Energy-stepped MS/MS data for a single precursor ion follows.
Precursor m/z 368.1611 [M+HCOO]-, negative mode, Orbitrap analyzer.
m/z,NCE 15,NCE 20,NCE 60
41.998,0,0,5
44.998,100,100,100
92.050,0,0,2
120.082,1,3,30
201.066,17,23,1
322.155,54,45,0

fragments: 322.155 C19H20N3O2-, 201.066 C11H9N2O2-, 120.082 C8H10N-
formula: C19H21N3O2
smiles: C1(NC(=O)Nc2cc(C)cc(C)c2)CCN(c2ccccc2)C1=O
name: 1-(3,5-DIMETHYLPHENYL)-3-(2-OXO-1-PHENYLPYRROLIDIN-3-YL)UREA
